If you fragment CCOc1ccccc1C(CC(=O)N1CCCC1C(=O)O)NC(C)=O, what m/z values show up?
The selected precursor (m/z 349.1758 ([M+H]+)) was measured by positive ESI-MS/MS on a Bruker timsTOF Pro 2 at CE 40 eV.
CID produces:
# m/e,Relative,assignment
70.0652,0.04,C4H8N+
103.0545,0.10,C8H7+
105.0703,0.06,C8H9+
114.0554,0.37,C5H8NO2+
121.0652,0.17,C8H9O+
133.0653,0.04,C9H9O+
147.0445,1.00,C9H7O2+
149.0602,0.06,C9H9O2+
149.0965,0.09,C10H13O+
150.0922,0.79,C9H12NO+
192.1029,0.21,C11H14NO2+
248.1290,0.14,C14H18NO3+
Collision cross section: 182.3
